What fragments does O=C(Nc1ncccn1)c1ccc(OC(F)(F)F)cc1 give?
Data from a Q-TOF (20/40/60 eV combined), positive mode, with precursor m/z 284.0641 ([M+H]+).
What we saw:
m=74.0159 i=4; m=75.0237 i=11; m=95.0295 i=39; m=97.0402 i=5; m=161.0215 i=11; m=189.0172 i=100; m=266.0542 i=13; m=284.0649 i=48
Collision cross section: 158.0
